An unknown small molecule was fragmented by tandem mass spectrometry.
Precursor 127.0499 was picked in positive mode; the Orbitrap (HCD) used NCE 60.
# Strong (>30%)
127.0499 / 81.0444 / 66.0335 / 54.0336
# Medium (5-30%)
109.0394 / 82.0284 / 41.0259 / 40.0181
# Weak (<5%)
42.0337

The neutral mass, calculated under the [M+H]+ assumption, is 127.0499 - 1.0073 = 126.0426 Da.
C5H6N2O2 (-2.4 ppm, RDBE 4) is the single formula within the 5 ppm limit.
The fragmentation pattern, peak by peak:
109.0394 C5H5N2O+, loss of water (H2O)
81.0444 C4H5N2+, loss of formic acid (or H2O + CO) (CH2O2)
66.0335 C4H4N+, loss of CH3NO2
Bond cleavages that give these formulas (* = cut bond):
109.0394 *C(=O)c1cnc(C)[nH]1
81.0444 *c1cnc(C)[nH]1
What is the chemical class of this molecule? Organoheterocyclic compounds > Azoles
Taxa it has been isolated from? Pelomonas puraquae
Everything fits 2-Methyl-1H-imidazole-4-carboxylic acid, C5H6N2O2, SMILES Cc1ncc(C(=O)O)[nH]1.
